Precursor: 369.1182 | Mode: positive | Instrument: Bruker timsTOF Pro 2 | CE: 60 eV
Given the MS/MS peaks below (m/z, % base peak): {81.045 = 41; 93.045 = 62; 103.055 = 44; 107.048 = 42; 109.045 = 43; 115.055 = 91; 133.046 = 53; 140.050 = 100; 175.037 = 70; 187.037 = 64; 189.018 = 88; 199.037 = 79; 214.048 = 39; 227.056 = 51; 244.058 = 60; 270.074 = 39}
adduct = [M+H]+
fragments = 244.058 C11H9F3NO2+, 199.037 C10H6F3O+, 187.037 C9H6F3O+, 175.037 C8H6F3O+, 140.050 C10H6N+, 115.055 C9H7+, 107.048 C7H7O+, 103.055 C8H7+
formula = C16H15F3N4O3
smiles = NC(=O)c1cnc(N2CCOC(c3cccc(OC(F)(F)F)c3)C2)cn1
name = 5-{2-[3-(trifluoromethoxy)phenyl]morpholin-4-yl}pyrazine-2-carboxamide
